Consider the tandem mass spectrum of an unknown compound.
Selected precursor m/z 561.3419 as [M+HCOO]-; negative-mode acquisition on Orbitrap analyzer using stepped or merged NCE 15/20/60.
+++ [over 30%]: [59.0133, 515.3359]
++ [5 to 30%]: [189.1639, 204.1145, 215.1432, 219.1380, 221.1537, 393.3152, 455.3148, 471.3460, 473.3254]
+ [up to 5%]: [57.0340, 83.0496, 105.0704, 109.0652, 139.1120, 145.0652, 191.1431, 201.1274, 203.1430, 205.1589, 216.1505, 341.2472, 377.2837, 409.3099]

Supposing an [M+HCOO]- ion, M works out to 561.3419 - 44.9982 = 516.3437 Da.
53 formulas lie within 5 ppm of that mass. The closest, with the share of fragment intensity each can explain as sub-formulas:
C25H49N4O5P -0.7 ppm, 99%
C25H41FN10O -2.3 ppm, 100%
C31H48O6 -2.7 ppm, 100%
Result: C31H48O6 (-2.7 ppm, RDBE 8). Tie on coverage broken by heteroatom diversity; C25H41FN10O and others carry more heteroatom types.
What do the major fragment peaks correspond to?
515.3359 C31H47O6-, loss of formic acid from the adduct (CH2O2)
455.3148 C29H43O4-, loss of C3H6O4
393.3152 C28H41O-, loss of C4H8O7
221.1537 C14H21O2-, loss of C18H28O6
219.1380 C14H19O2-, loss of C18H30O6
189.1639 C14H21-, loss of C18H28O8
59.0133 C2H3O2-, loss of C30H46O6; acetate or sugar cross-ring ion
Compound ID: fusidic acid; molecular formula C31H48O6; SMILES C12C(O)CC3C(=C(CCC=C(C)C)C(=O)O)C(OC(C)=O)CC3(C)C1(C)CCC1C(C)C(O)CCC12C
How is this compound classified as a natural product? Terpenoids; Triterpenoids
It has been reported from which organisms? Escherichia coli
